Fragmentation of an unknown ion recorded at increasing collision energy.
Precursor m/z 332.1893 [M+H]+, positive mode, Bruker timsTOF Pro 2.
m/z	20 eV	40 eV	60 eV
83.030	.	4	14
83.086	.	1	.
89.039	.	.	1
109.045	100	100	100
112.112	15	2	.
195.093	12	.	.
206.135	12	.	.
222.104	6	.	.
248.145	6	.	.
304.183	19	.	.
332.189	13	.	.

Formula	C17H22FN5O
Smiles	C1CCCC(N(Cc2ccc(F)cc2)C(=O)Cn2nnnc2C)C1
